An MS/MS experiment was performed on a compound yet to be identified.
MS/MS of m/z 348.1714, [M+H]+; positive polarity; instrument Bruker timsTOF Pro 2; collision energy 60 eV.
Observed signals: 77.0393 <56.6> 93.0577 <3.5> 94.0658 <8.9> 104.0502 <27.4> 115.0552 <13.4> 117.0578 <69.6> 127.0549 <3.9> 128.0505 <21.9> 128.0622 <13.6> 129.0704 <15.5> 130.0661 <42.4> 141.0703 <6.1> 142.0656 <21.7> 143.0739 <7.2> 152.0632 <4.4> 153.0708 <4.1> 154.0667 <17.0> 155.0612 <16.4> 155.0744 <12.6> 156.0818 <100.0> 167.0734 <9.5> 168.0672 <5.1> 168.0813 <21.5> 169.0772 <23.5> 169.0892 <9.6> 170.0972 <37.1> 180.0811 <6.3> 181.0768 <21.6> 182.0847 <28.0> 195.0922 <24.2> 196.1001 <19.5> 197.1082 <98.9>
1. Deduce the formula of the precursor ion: C21H22N3O2+
2. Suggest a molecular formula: C21H21N3O2
3. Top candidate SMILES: CNC(=O)c1ccccc1OCc1nn(-c2ccccc2)c2c1CCC2
4. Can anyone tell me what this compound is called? N-methyl-2-({1-phenyl-1H,4H,5H,6H-cyclopenta[c]pyrazol-3-yl}methoxy)benzamide
